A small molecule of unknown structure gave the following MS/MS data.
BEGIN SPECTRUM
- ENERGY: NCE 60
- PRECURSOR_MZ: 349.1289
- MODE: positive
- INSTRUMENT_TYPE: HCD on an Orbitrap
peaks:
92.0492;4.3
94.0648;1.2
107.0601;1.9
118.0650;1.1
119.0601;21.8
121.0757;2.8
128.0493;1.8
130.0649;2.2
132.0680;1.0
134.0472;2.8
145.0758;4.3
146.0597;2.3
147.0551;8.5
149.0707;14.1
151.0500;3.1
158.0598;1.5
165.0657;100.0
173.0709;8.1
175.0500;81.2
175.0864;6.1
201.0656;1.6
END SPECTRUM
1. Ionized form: [M+H]+
2. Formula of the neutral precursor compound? C19H16N4O3
3. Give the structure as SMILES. Cc1ccc(NC(=O)c2ccc3[nH]c(=O)n(C)c3c2)cc1-c1ncco1
